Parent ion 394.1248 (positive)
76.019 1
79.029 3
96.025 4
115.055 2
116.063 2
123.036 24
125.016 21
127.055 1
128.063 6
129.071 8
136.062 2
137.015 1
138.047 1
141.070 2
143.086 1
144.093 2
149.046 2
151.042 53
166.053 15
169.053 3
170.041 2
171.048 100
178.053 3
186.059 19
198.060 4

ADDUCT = [M+H]+
CANDIDATE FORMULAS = C18H18ClF2N5O (+1.9 ppm), C18H20F5NOS (-2.7 ppm), C17H23Cl2F2N3O (-2.8 ppm); 144 CHNOPSFCl formulas within 10 ppm
FORMULA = C18H18ClF2N5O
PRECURSOR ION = C18H19ClF2N5O+
GROUPS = benzene ring, aryl chloride
SMILES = N(CC1(c2cccc(Cl)c2)CCOCC1)c1ccc2nnc(C(F)F)n2n1
INSTRUMENT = Bruker timsTOF Pro 2
COLLISION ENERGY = 60 eV
CCS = 186.7
